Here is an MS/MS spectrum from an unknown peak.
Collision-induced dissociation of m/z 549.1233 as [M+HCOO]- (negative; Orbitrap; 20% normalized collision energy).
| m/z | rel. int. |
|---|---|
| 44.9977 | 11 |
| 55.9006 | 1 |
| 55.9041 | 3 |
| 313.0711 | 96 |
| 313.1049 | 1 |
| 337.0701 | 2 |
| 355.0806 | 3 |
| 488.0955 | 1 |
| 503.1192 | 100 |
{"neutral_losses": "CH2O2 (formic acid from the adduct) to 503.1192", "formula": "C24H24O12", "smiles": "COC(=O)C1OC(Oc2cc3oc(-c4ccc(OC)cc4)cc(=O)c3c(O)c2OC)C(O)C(O)C1O", "name": "Comanthosid A"}
